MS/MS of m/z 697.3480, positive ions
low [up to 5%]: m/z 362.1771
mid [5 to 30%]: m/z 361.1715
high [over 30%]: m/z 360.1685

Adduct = [2M+Na]+
Formula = C20H23N3O2
Fragments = 360.1685 C20H23N3NaO2+
Instrument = Bruker timsTOF Pro 2
Collision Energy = 40 eV
Ccs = 274.8
